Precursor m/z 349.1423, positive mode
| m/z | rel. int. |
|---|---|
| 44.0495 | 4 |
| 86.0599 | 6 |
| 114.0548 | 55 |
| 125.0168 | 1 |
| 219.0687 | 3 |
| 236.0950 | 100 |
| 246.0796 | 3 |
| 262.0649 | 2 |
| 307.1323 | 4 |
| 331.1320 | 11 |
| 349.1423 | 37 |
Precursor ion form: [M+H]+
Determine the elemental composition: C17H21ClN4O2
What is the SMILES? CC(=O)N(C)CC(=O)NCCc1cn(Cc2ccc(Cl)cc2)cn1
Instrument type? Orbitrap ID-X
Which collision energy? NCE 20%
